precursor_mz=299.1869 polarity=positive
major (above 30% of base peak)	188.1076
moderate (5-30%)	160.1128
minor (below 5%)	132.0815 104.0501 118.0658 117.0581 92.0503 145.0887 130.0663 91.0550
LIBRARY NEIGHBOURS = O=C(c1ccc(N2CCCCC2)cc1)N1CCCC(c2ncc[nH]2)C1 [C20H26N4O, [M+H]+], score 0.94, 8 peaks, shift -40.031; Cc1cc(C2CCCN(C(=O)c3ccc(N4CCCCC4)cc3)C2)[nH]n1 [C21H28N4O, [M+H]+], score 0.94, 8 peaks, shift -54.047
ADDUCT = [M+H]+
NEUTRAL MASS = 298.1794
FORMULA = C17H22N4O
FRAGMENTS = 188.1076 C12H14NO+; 160.1128 C11H14N+; 132.0815 C9H10N+
SMILES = CN(Cc1ncc[nH]1)C(=O)c1ccc(N2CCCCC2)cc1
NAME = N-[(1H-imidazol-2-yl)methyl]-N-methyl-4-(piperidin-1-yl)benzamide
INSTRUMENT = Bruker timsTOF Pro 2
COLLISION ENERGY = stepped 20/40/60 eV
CCS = 270.0
